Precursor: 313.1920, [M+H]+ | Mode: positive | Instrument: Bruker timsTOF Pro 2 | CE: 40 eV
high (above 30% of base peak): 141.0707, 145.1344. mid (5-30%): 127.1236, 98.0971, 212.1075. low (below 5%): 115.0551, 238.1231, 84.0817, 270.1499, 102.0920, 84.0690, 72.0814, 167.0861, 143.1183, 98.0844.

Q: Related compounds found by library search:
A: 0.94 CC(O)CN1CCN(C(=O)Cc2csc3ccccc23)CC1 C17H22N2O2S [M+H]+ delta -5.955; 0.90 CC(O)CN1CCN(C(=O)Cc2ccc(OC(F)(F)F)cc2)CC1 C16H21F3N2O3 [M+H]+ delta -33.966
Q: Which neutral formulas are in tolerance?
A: C14H27F3N2S (+0.1 ppm), C19H24N2O2 (+3.0 ppm), C16H28ClF3 (+5.0 ppm); 26 CHNOPSFCl formulas within 10 ppm
Q: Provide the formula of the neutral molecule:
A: C19H24N2O2
Q: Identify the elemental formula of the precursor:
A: C19H25N2O2+
Q: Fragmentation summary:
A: 212.1075 C14H14NO+; 145.1344 C7H17N2O+; 141.0707 C11H9+; 127.1236 C7H15N2+; 98.0971 C6H12N+
Q: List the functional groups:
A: amide, alcohol, tertiary amine, benzene ring, piperazine
Q: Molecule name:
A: 1-[4-(2-hydroxypropyl)piperazin-1-yl]-2-(naphthalen-2-yl)ethan-1-one
Q: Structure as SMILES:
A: CC(O)CN1CCN(C(=O)Cc2ccc3ccccc3c2)CC1
